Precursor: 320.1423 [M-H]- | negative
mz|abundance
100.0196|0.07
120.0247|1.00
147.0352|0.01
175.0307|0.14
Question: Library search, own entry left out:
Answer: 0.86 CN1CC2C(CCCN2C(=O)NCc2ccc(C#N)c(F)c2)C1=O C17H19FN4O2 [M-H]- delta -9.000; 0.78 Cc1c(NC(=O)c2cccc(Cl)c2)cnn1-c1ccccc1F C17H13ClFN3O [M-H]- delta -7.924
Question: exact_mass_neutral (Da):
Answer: 321.1489
Question: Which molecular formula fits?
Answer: C16H20FN3O3
Question: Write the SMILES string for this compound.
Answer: Fc1cc(CNC(=O)N2CCOC(COCC)C2)ccc1C#N
Question: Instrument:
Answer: Bruker timsTOF Pro 2
Question: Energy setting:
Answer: 40 eV
Question: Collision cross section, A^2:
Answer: 180.5
